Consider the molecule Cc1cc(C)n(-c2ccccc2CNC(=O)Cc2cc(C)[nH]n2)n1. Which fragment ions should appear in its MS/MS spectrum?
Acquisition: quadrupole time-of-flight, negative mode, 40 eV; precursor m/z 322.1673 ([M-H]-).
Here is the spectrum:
ProductMz	int	annotation
93.046	6	C5H5N2-
95.062	100	C5H7N2-
121.040	11	C6H5N2O-
171.092	6	C11H11N2-
Collision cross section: 181.9
